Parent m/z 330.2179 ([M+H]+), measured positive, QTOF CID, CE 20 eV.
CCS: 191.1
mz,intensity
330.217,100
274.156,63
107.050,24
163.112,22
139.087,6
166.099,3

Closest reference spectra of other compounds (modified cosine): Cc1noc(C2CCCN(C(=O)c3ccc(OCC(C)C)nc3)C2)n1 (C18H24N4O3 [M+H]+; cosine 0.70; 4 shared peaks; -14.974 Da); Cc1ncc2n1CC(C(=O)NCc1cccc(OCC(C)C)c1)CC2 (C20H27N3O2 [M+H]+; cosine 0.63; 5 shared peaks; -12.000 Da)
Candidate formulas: C19H27N3O2 (+0.9 ppm), C14H28ClN7 (+3.5 ppm), C9H28FN9OS (-4.7 ppm), C18H32ClNO2 (-4.7 ppm), C12H24FN9O (+5.6 ppm); 19 CHNOPSFCl formulas within 10 ppm
State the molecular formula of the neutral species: C19H27N3O2
Peak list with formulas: 274.156 C15H20N3O2+; 163.112 C11H15O+; 139.087 C7H11N2O+; 107.050 C7H7O+
List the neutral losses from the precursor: C4H8 (butene) to 274.156
Resolved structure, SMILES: Cc1nnc(C2CCCN(Cc3cccc(OC(C)(C)C)c3)C2)o1
